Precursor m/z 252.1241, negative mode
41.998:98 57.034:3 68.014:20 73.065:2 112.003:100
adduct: [M-H]-
formula: C13H19NO4
fragments: 112.003 C4H2NO3-; 68.014 C3H2NO-; 41.998 CNO-
diagnostic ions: 41.998 = cyanate
smiles: CC(C)(C)OC(=O)NC1C2C=CC(C2)C1C(=O)O
instrument: Orbitrap ID-X
collision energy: 60% (normalized)
